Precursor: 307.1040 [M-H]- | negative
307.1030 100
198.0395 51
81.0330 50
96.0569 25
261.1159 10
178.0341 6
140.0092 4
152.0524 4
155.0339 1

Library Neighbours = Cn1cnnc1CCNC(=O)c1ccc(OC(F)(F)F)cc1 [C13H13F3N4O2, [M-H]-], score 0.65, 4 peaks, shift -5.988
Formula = C14H17FN4OS
Fragments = 261.1159 C13H14FN4O-; 198.0395 C9H9FNOS-; 178.0341 C9H8NOS-; 152.0524 C8H7FNO-; 140.0092 C7H5FS-; 96.0569 C4H6N3-
Name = 4-fluoro-N-[2-(4-methyl-4H-1,2,4-triazol-3-yl)ethyl]-3-[(methylsulfanyl)methyl]benzamide
Smiles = CSCc1cc(C(=O)NCCc2nncn2C)ccc1F
Instrument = Bruker timsTOF Pro 2
Collision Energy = stepped 20/40/60 eV
Ccs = 176.3
